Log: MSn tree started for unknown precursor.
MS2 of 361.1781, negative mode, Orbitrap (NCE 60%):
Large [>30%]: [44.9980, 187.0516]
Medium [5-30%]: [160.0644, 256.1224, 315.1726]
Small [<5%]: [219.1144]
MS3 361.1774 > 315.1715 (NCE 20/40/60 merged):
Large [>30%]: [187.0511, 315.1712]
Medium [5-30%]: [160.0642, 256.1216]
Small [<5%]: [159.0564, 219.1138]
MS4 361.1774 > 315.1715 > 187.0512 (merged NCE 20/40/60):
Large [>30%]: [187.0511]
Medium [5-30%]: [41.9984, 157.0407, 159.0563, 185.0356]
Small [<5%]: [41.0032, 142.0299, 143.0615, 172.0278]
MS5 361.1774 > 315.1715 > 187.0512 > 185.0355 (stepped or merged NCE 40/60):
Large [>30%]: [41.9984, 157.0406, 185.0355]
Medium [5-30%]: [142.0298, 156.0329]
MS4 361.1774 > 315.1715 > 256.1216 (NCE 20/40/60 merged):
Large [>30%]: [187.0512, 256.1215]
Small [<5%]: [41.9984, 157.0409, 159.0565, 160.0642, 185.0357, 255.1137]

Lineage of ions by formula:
C19H25N2O5- -(CH2O2)-> C18H23N2O3- -(C8H16O)-> C10H7N2O2- -(H2)-> C10H5N2O2-
C19H25N2O5- -(CH2O2)-> C18H23N2O3- -(C3H7O)-> C15H16N2O2-
Adduct: [M+HCOO]-
Formula: C18H24N2O3
Smiles: COCCN1C(=O)CCc2cc(NC(=O)C3CCCC3)ccc21
Name: N-[1-(2-METHOXYETHYL)-2-OXO-1,2,3,4-TETRAHYDROQUINOLIN-6-YL]CYCLOPENTANECARBOXAMIDE
